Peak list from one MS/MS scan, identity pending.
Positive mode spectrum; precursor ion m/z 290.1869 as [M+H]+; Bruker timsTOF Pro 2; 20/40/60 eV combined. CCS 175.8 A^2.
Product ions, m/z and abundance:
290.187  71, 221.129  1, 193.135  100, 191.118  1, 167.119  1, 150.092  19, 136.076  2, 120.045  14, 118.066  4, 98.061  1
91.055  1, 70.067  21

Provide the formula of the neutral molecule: C16H23N3O2. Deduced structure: COc1ccccc1N1CCN(C(=O)C2CCCN2)CC1. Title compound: 1-(2-methoxyphenyl)-4-[(2S)-pyrrolidine-2-carbonyl]piperazine.
